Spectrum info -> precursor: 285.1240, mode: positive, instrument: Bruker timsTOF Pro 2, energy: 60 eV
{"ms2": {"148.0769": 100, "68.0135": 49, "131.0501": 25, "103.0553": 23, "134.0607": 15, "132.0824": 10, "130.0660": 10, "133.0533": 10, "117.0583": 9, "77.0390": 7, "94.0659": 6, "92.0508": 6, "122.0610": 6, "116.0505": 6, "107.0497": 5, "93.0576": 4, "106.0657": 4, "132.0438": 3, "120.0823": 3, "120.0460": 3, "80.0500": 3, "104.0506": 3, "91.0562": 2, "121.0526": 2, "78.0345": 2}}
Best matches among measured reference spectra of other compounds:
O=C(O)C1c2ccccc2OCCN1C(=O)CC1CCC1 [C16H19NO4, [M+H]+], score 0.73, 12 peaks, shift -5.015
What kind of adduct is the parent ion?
[M+H-NH3]+
Neutral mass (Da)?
301.1426
Deduce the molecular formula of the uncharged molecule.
C16H19N3O3
Peak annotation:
148.0769 C9H10NO+; 131.0501 C9H7O+; 68.0135 C3H2NO+
Hallmark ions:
77.0390 = phenyl
Molecular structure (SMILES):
CC(C)(N)c1cc(C(=O)N2CCCc3cccc(O)c32)on1
